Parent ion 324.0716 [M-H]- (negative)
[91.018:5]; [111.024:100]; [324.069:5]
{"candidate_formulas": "C15H16FNO4S (+1.4 ppm), C11H21ClN3O2PS (+2.5 ppm), C9H17FN5O3PS (+4.6 ppm); 32 CHNOPSFCl formulas within 5 ppm", "formula": "C15H16FNO4S", "precursor_ion": "C15H15FNO4S-", "smiles": "S(=O)(=O)(CCOc1ccc(F)cc1)Nc1ccccc1OC", "instrument": "Orbitrap ID-X", "collision_energy": "merged NCE 20/30/60"}
